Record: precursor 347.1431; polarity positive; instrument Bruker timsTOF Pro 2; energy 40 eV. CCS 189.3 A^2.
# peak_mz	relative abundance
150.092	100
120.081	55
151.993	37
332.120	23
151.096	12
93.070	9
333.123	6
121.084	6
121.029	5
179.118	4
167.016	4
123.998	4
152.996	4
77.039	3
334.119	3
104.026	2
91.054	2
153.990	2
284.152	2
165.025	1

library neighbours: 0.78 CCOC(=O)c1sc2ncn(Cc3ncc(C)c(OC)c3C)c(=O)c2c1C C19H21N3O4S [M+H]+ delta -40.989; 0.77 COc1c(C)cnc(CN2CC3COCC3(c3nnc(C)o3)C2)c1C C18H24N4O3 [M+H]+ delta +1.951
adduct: [M+H]+
candidate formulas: C18H22N2O3S (+2.1 ppm), C15H20F2N2O5 (+5.2 ppm), C10H27ClN6OS2 (-5.2 ppm); 79 CHNOPSFCl formulas within 10 ppm
formula: C18H22N2O3S
neutral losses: CH3 (a methyl radical) to 332.120
smiles: COc1c(C)cnc(CN(C)C(=O)c2ccc(S(C)=O)cc2)c1C
